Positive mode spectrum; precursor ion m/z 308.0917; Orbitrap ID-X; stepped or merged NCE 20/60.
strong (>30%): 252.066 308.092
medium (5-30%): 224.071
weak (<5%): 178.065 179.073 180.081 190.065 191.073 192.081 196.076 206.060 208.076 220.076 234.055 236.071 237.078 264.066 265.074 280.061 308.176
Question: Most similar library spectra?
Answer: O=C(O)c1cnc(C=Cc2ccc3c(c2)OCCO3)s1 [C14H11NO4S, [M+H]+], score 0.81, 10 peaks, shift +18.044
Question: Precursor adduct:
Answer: [M+H]+
Question: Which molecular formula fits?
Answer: C18H13NO4
Question: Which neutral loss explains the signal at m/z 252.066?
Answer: C3H4O
Question: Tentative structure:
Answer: c1ccc2nc(-c3ccc4c(c3)OCCO4)cc(C(=O)O)c2c1
Question: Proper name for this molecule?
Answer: 2-(2,3-dihydro-1,4-benzodioxin-6-yl)quinoline-4-carboxylic acid
